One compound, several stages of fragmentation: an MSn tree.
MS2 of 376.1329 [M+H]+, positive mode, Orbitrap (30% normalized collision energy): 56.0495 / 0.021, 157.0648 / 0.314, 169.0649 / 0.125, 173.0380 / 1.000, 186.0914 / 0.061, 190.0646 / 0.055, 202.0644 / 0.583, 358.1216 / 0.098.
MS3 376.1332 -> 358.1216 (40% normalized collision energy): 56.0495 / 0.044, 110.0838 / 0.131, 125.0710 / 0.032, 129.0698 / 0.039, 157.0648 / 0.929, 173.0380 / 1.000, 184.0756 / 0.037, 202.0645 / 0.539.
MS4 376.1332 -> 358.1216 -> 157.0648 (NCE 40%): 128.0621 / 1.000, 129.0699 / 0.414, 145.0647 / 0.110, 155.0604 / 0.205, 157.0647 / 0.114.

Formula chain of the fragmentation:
C18H22N3O4S+ -(H2O)-> C18H20N3O3S+ -(C7H11N3O2S)-> C11H9O+
What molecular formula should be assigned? C18H21N3O4S. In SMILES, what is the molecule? Cc1nn(C)c(C)c1S(=O)(=O)N1CCC2(CC1)OC(=O)c1ccccc12.
